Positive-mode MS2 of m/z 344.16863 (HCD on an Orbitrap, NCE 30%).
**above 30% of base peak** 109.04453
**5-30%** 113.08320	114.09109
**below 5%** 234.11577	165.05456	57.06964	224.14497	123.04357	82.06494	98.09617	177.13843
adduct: [M+H]+
precursor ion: C17H27FNO3S+
formula: C17H26FNO3S
groups: sulfonamide, benzene ring, piperidine, aryl fluoride
smiles: CCCCS(=O)(=O)N1CCC(COCc2ccc(F)cc2)CC1
